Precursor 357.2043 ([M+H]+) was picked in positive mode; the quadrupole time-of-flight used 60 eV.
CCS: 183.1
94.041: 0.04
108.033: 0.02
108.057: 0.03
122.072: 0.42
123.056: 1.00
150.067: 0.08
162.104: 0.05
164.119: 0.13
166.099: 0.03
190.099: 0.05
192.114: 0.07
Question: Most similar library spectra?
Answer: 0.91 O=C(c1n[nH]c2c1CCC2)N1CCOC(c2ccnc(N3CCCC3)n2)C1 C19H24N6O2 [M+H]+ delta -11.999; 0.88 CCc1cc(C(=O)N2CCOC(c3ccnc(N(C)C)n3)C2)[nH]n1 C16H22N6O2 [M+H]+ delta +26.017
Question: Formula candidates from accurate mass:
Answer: C18H24N6O2 (+2.7 ppm), C10H29ClN10S (-4.4 ppm), C23H26F2O (+5.2 ppm), C19H29FO5 (-8.1 ppm); 47 CHNOPSFCl formulas within 10 ppm
Question: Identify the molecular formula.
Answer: C18H24N6O2
Question: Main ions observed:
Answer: 192.114 C10H14N3O+, 190.099 C10H12N3O+, 164.119 C9H14N3+, 162.104 C9H12N3+, 150.067 C7H8N3O+, 123.056 C6H7N2O+, 122.072 C6H8N3+, 94.041 C4H4N3+
Question: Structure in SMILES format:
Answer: CCc1cc(C(=O)N2CCOC(c3ccnc(N4CCCC4)n3)C2)[nH]n1
